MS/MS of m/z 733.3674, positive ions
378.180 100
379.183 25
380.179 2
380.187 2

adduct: [2M+Na]+
formula: C20H25N3O3
precursor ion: C40H50N6NaO6+
fragments: 378.180 C20H25N3NaO3+
instrument: Bruker timsTOF Pro 2
collision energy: 20 eV
ccs: 274.2
